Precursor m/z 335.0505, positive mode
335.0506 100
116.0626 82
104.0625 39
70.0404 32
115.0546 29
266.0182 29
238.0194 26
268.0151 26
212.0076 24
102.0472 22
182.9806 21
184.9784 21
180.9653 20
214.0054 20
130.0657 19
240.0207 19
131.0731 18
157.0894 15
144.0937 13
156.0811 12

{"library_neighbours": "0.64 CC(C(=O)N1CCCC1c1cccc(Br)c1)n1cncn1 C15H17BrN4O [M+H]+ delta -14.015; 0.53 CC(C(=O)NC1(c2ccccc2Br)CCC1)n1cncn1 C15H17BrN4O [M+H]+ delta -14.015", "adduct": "[M+H]+", "formula": "C14H15BrN4O", "fragments": "116.0626 C9H8+, 115.0546 C9H7+, 70.0404 C2H4N3+", "smiles": "CC(C(=O)NC1(c2ccc(Br)cc2)CC1)n1cncn1", "instrument": "Bruker timsTOF Pro 2", "collision_energy": "20/40/60 eV combined", "ccs": "174.8"}
